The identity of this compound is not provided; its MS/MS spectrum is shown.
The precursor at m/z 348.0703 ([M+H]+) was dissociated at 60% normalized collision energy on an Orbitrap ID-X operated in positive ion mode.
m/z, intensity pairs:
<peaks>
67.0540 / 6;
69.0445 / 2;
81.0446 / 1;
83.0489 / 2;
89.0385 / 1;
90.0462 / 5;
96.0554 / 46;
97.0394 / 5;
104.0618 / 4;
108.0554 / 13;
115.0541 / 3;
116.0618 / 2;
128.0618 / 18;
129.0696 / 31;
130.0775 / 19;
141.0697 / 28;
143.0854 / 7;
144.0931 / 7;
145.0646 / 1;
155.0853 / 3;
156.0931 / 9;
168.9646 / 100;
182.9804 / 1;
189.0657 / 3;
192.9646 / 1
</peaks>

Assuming [M+H]+, what neutral mass results? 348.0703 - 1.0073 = 347.0630 Da.
The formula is C16H18BrN3O (-0.9 ppm, RDBE 9).
Explained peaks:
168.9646 C7H6Br+, loss of C9H13N3O
141.0697 C11H9+, loss of C5H10BrN3O
130.0775 C10H10+, loss of C6H9BrN3O
129.0696 C10H9+, loss of C6H10BrN3O
96.0554 C4H6N3+, loss of C12H13BrO
Annotation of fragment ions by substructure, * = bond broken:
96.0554 *Nc1ncccn1
Confirmed: Brc1cccc(C2(CNc3ncccn3)CCOCC2)c1 (C16H18BrN3O).
